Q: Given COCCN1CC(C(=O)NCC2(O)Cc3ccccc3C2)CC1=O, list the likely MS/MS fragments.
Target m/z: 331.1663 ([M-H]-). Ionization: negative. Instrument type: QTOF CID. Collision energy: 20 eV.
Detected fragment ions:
TALL, 30-100%: 185.0927 [C8H13N2O3-], 225.0882 [C10H13N2O4-], 313.1560 [C18H21N2O3-], 331.1667 [C18H23N2O4-]
MEDIUM, 5-30%: 162.0921 [C10H12NO-], 244.0985 [C14H14NO3-]
SHORT, 0-5%: 98.0250 [C4H4NO2-], 124.0400 [C6H6NO2-], 182.0818 [C9H12NO3-]
Collision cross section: 196.1
